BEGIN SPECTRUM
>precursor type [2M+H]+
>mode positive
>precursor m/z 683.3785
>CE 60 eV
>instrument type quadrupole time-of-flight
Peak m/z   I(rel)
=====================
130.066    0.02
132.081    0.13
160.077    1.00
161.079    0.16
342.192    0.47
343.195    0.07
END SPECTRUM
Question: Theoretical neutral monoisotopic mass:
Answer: 341.1852
Question: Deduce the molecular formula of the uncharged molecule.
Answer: C18H23N5O2
Question: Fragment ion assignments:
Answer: 342.192 C18H24N5O2+; 160.077 C10H10NO+; 132.081 C9H10N+
Question: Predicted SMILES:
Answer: Cc1nc(C2CC2)ccc1C(=O)N(C)CC1OCCC1c1ncn[nH]1
